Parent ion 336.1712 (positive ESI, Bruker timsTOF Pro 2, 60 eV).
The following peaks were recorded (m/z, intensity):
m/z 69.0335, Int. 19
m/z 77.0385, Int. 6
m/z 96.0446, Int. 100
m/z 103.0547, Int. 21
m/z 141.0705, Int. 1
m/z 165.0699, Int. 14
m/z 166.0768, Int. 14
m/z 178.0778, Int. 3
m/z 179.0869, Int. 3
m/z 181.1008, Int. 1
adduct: [M+H]+
neutral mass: 335.1634
precursor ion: C20H22N3O2+
diagnostic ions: 77.0385 = phenyl
formula: C20H21N3O2
name: 1-(2,2-diphenylethyl)-3-[(5-methyl-1,3-oxazol-4-yl)methyl]urea
smiles: Cc1ocnc1CNC(=O)NCC(c1ccccc1)c1ccccc1
